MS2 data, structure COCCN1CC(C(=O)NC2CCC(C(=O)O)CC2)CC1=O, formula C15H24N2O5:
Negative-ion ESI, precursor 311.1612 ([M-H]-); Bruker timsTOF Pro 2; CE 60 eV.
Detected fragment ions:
152.108 (999, C9H14NO-), 98.025 (434, C4H4NO2-), 124.077 (207, C7H10NO-), 108.045 (167, C6H6NO-), 142.088 (135, C7H12NO2-), 180.100 (72), 180.104 (57, C10H14NO2-), 96.048 (46, C5H6NO-), 133.065 (43, C9H9O-), 168.066 (43, C8H10NO3-), 84.046 (42, C4H6NO-), 178.088 (30, C10H12NO2-), 192.104 (26, C11H14NO2-)
CCS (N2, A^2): 174.2
